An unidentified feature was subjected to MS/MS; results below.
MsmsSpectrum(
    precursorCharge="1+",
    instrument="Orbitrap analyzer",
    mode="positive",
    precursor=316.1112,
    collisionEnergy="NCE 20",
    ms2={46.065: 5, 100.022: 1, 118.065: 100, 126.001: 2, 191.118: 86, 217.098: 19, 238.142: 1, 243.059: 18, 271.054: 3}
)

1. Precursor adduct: [M+H]+
2. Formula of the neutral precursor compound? C16H17N3O2S
3. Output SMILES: CCNC(=O)C1Cc2ccccc2N1C(=O)Nc1cccs1
